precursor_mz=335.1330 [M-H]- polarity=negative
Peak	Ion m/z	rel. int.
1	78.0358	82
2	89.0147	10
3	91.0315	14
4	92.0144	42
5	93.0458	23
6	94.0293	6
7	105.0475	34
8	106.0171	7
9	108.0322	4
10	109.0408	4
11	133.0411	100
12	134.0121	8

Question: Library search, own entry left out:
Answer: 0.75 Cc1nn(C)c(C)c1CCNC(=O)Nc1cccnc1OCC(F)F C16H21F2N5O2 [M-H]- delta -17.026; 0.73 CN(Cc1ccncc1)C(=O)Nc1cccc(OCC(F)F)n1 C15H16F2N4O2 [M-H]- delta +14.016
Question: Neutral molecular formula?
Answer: C16H18F2N4O2
Question: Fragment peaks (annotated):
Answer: 134.0121 C6H2N2O2-; 133.0411 C7H5N2O-; 108.0322 C5H4N2O-; 106.0171 C5H2N2O-; 94.0293 C5H4NO-; 93.0458 C5H5N2-; 92.0144 C5H2NO-; 89.0147 C5HN2-
Question: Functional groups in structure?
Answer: urea, pyridine
Question: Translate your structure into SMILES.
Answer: c1(OCC(F)F)cccc(NC(=O)N(C)C(C)c2ccncc2)n1
Question: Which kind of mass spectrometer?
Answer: Bruker timsTOF Pro 2
Question: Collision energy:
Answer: 60 eV
Question: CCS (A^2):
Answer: 180.6
